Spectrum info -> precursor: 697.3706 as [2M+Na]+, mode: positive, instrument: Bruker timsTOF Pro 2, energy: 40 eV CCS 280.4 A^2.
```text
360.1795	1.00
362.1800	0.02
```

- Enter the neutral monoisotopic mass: 337.1903
- Predicted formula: C19H23N5O
- Write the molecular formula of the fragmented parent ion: C38H46N10NaO2+
